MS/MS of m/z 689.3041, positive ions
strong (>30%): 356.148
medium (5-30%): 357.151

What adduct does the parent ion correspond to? [2M+Na]+. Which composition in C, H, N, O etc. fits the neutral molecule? C18H23NO5. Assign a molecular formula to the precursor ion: C36H46N2NaO10+. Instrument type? Bruker timsTOF Pro 2. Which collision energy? 60 eV. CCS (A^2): 274.0.
